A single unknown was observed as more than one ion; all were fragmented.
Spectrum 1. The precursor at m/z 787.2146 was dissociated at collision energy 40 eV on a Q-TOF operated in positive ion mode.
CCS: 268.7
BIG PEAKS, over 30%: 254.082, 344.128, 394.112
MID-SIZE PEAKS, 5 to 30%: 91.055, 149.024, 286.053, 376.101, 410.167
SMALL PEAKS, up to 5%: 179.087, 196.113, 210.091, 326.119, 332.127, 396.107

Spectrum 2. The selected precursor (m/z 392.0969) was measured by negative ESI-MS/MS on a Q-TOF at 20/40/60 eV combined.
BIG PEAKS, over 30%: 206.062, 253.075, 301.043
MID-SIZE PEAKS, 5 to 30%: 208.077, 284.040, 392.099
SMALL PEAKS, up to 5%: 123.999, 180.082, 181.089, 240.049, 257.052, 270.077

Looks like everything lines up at 393.1037 from 787.2146 as [2M+H]+; 393.1042 from 392.0969 as [M-H]- neutral.
Composition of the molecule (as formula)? C22H19NO4S. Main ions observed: from the [M-H]- precursor, 301.043 C15H11NO4S-, 284.040 C15H10NO3S-, 253.075 C15H11NO3-, 208.077 C14H10NO-, 206.062 C14H8NO-. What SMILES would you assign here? O=C(O)c1cccc(C(=O)Nc2cccc(CS(=O)Cc3ccccc3)c2)c1.
